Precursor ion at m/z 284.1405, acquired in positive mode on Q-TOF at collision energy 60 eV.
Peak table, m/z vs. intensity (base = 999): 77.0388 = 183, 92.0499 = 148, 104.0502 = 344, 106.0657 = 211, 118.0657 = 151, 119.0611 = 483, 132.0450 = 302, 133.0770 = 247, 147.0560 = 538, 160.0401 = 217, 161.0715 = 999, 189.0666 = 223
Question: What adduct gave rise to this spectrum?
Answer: [M+H]+
Question: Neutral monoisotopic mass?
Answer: 283.1321
Question: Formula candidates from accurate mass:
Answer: C11H20F3N3S (+0.8 ppm), C10H19F2N3O4 (-4.0 ppm), C16H17N3O2 (+4.1 ppm); 21 CHNOPSFCl formulas within 10 ppm
Question: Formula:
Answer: C16H17N3O2
Question: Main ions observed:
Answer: 161.0715 C9H9N2O+; 147.0560 C8H7N2O+; 119.0611 C7H7N2+
Question: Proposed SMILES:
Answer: CN1Cc2c(NC(=O)C3(C#N)CCCC3)cccc2C1=O
Question: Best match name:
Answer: 1-cyano-N-(2-methyl-1-oxo-2,3-dihydro-1H-isoindol-4-yl)cyclopentane-1-carboxamide
